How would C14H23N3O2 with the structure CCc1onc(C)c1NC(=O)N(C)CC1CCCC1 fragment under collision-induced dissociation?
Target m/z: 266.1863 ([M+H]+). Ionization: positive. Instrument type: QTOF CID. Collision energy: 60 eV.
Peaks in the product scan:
77.040 <0.04> <C6H5+>
79.055 <0.07> <C6H7+>
81.070 <0.24> <C6H9+>
83.086 <1.00> <C6H11+>
84.081 <0.02> <C5H10N+>
86.061 <0.04> <C4H8NO+>
91.056 <0.03>
CCS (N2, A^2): 164.5
